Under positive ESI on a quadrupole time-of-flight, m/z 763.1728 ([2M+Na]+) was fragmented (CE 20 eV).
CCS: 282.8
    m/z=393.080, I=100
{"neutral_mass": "370.0913", "formula": "C17H14N4O6", "rdbe": "13"}
